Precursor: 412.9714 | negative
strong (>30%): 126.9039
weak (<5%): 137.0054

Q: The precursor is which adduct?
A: [M-H]-
Q: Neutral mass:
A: 413.9787
Q: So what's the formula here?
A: C16H15IO3S
Q: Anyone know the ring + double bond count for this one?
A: 9
Q: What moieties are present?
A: carboxylic acid, methoxy, thioether, benzene ring
Q: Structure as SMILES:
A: COc1ccc(CC(=O)O)cc1SCc1ccccc1I
Q: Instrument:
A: Orbitrap ID-X
Q: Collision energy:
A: 60% (normalized)
